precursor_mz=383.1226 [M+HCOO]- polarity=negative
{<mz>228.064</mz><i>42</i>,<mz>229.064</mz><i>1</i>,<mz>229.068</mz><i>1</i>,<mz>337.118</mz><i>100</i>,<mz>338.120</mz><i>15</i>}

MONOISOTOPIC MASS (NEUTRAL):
338.1242
Empirical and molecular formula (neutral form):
C17H17F3N2O2
Annotated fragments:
337.118 C17H16F3N2O2-; 228.064 C11H9F3NO-
Can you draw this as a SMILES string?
Cc1noc(C)c1CNC(=O)C1CC1c1ccccc1C(F)(F)F
Which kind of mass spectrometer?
Bruker timsTOF Pro 2
CE:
20 eV
Collision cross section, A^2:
187.5
